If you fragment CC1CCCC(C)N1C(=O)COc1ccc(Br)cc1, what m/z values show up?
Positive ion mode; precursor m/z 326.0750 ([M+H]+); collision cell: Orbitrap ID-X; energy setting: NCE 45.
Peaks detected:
MZ=55.054|INT=35 C4H7+
MZ=56.049|INT=19 C3H6N+
MZ=57.057|INT=20 C3H7N+
MZ=70.065|INT=44 C4H8N+
MZ=84.081|INT=28 C5H10N+
MZ=98.096|INT=70 C6H12N+
MZ=99.068|INT=19 C5H9NO+
MZ=112.075|INT=19 C6H10NO+
MZ=112.112|INT=32 C7H14N+
MZ=126.091|INT=22 C7H12NO+
MZ=140.107|INT=100 C8H14NO+
MZ=184.960|INT=39 C7H6BrO+
